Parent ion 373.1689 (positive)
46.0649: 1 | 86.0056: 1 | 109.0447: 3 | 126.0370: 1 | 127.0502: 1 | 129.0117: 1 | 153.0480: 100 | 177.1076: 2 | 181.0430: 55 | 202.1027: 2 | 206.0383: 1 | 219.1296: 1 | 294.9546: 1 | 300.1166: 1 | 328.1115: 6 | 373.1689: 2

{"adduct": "[M+H]+", "formula": "C19H24N4O2S", "fragments": "328.1115 C17H18N3O2S+, 181.0430 C8H9N2OS+, 153.0480 C7H9N2S+", "smiles": "CN(C)C(=O)C(Cc1ccccc1)NC(=O)C1CCCN1c1nccs1", "instrument": "Orbitrap ID-X", "collision_energy": "merged NCE 20/30/60"}
